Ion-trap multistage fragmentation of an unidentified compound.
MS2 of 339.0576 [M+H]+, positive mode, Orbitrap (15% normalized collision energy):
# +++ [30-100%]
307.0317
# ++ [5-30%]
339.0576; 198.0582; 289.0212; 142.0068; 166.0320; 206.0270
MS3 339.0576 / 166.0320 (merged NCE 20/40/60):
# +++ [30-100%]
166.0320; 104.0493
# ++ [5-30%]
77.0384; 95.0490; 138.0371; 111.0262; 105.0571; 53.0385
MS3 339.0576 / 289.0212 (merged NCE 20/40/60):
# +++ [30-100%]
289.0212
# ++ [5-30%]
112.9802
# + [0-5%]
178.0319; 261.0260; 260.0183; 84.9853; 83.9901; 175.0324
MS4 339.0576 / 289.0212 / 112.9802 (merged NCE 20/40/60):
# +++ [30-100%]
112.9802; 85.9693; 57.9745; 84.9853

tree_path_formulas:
C13H15N4O3S2+, minus C5H7N3O2S gives C8H8NOS+
C13H15N4O3S2+, minus CH6O2 gives C12H9N4OS2+
Formula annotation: C13H14N4O3S2. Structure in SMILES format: COC(=O)c1c(NC(=O)CSc2ncn[nH]2)sc2c1CCC2.
